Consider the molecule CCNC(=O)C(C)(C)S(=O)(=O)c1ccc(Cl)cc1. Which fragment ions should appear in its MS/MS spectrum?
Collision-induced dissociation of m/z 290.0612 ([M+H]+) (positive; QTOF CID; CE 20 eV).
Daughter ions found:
big peaks (30-100%): 158.967 [C6H4ClOS+]	114.092 [C6H12NO+]	290.062 [C12H17ClNO3S+]	86.097 [C5H12N+]	115.100 [C6H13NO+]
mid-size peaks (5-30%): 272.051 [C12H15ClNO2S+]	153.047
small peaks (0-5%): 176.977 [C6H6ClO2S+]	100.076 [C5H10NO+]	245.004 [C10H10ClO3S+]	97.089 [C6H11N+]
Collision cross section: 159.0
